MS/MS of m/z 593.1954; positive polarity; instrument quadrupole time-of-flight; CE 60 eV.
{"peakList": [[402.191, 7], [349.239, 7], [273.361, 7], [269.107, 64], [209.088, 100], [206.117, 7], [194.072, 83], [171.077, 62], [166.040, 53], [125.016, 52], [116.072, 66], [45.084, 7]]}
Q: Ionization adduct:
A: [2M+H]+
Q: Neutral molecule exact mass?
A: 296.0928
Q: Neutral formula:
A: C14H17ClN2O3
Q: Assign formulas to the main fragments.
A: 194.072 C11H13ClN+; 171.077 C7H11N2O3+; 125.016 C7H6Cl+; 116.072 C5H10NO2+
Q: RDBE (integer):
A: 7
Q: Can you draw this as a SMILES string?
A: O=C(O)CCN1CCN(Cc2ccc(Cl)cc2)C(=O)C1
